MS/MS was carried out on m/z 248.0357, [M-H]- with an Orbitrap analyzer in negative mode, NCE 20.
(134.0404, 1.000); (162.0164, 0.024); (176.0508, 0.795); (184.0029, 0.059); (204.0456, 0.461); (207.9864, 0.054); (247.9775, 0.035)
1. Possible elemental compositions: C7H9ClFN5O2 (+0.4 ppm), C12H8FNO4 (-3.0 ppm), C10H8ClN5O (+5.0 ppm); 12 CHNOPSFCl formulas within 5 ppm
2. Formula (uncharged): C12H8FNO4
3. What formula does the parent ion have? C12H7FNO4-
4. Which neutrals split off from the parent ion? CO2 (carbon dioxide) to 204.0456
5. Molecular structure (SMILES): O=C(O)c1coc(C(=O)Nc2cccc(F)c2)c1
